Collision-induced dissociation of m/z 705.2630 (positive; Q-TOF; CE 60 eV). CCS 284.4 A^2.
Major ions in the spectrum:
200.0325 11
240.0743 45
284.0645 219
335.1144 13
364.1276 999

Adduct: [2M+Na]+
Formula: C18H19N3O4
Smiles: c1cc(-n2nnc(C(=O)OCC3CC=CC3)c2C)cc2c1OCCO2
